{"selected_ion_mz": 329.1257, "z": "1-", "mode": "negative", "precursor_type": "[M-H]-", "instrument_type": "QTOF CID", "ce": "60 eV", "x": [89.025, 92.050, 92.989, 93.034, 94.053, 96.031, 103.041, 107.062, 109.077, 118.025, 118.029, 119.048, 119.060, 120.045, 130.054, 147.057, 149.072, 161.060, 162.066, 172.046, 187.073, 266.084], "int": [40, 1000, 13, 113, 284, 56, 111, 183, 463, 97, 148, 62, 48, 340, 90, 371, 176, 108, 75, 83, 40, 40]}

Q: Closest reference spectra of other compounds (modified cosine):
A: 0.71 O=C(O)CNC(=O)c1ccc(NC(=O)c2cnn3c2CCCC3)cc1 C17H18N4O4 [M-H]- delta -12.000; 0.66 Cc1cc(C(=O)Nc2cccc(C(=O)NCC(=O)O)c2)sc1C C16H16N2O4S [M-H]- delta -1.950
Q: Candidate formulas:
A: C16H18N4O4 (+0.5 ppm), C10H19N8O3P (+3.6 ppm), C18H22ClF3 (-9.8 ppm); 56 CHNOPSFCl formulas within 10 ppm
Q: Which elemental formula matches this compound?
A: C16H18N4O4
Q: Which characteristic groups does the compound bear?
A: carboxylic acid, amide, benzene ring, pyrazole
Q: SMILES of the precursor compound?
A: Cc1nn(C)c(C)c1C(=O)Nc1ccc(C(=O)NCC(=O)O)cc1
